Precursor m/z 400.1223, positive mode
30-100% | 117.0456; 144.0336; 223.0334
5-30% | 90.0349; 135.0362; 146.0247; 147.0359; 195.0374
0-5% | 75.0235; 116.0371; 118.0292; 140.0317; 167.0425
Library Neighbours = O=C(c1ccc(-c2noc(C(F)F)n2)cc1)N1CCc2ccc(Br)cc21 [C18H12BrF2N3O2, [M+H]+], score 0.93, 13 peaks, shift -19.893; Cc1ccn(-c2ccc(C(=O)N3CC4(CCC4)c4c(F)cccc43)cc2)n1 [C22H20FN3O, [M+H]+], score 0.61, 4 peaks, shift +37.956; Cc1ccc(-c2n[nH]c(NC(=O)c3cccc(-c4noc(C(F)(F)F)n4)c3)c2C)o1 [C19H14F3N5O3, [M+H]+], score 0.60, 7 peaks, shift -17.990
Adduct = [M+H]+
Neutral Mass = 399.1143
Formula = C19H15F2N5O3
Fragments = 195.0374 C9H5F2N2O+; 147.0359 C8H4FN2+; 118.0292 C7H4NO+
Groups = amide; urea; benzene ring
Smiles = c12cc(NC(=O)c3ccc(-c4noc(C(F)F)n4)cc3)ccc1CCN2C(N)=O
Instrument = Bruker timsTOF Pro 2
Collision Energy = 60 eV
Ccs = 202.5
